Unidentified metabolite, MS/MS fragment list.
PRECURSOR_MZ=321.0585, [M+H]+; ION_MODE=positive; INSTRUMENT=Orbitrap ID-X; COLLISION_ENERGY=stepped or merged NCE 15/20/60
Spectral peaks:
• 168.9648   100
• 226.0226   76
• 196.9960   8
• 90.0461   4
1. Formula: C15H17BrN2O
2. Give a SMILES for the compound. CC(CNCc1ccc(Br)cc1)Oc1ccccn1
3. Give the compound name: N-(4-bromobenzyl)-2-(pyridin-2-yloxy)propan-1-amine
